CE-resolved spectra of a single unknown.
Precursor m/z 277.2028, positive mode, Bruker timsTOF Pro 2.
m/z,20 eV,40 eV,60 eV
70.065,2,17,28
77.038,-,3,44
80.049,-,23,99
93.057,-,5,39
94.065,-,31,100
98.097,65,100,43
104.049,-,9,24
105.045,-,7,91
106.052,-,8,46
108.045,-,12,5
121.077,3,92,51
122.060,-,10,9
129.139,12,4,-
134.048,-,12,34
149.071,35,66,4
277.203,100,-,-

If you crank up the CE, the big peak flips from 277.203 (C15H25N4O+) to 94.065 (C6H8N+).
Adduct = [M+H]+
Formula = C15H24N4O
Name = (1R,2R)-N-methyl-2-(1-methyl-1H-pyrazol-4-yl)-N-(1-methylpiperidin-4-yl)cyclopropane-1-carboxamide
Smiles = CN1CCC(N(C)C(=O)C2CC2c2cnn(C)c2)CC1
